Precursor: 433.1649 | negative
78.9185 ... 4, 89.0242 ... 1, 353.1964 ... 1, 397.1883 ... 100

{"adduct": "[M+Cl]-", "formula": "C21H26N4O4", "smiles": "Cn1cc(C2C(CNC(=O)c3cccc(C(=O)O)c3)CC(=O)N2C(C)(C)C)cn1", "instrument": "Orbitrap ID-X", "collision_energy": "NCE 20"}
